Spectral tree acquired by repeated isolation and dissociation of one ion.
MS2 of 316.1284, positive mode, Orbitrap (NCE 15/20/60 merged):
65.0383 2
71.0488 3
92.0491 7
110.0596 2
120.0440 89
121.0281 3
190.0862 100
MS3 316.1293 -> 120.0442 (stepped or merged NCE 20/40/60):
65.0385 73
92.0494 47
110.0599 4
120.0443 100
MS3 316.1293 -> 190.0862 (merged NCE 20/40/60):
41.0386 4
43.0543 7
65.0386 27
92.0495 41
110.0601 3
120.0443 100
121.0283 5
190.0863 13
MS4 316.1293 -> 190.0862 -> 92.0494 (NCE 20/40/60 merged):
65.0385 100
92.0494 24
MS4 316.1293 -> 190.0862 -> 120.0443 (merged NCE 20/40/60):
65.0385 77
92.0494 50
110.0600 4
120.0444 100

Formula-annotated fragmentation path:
C16H18N3O4+ -(C9H12N2O3)-> C7H6NO+
C16H18N3O4+ -(C5H6N2O2)-> C11H12NO2+ -(C5H6O2)-> C6H6N+
C16H18N3O4+ -(C5H6N2O2)-> C11H12NO2+ -(C4H6O)-> C7H6NO+
What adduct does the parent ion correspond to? [M+H]+
Formula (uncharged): C16H17N3O4
Elucidated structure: CCCC(=O)Nc1ccc(C(=O)NNC(=O)c2ccco2)cc1
